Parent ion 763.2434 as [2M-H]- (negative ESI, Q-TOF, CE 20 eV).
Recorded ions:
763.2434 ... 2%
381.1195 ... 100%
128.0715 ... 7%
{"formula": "C17H17F3N4O3", "fragments": "128.0715 C6H10NO2-", "smiles": "OC(=O)C1CCC(NC(=O)Nc2cnn(-c3ccccc3)c2C(F)(F)F)C1", "name": "rac-(1R,3S)-3-({[1-phenyl-5-(trifluoromethyl)-1H-pyrazol-4-yl]carbamoyl}amino)cyclopentane-1-carboxylic acid"}
